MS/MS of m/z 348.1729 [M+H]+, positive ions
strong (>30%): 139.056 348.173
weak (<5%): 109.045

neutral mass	347.1645
formula	C18H22FN3O3
fragments	139.056 C8H8FO+, 109.045 C7H6F+
rdbe	9
smiles	Cc1noc(C)c1C(=O)N1CCN(Cc2cc(F)ccc2OC)CC1
instrument	Bruker timsTOF Pro 2
collision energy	20 eV
ccs	186.0
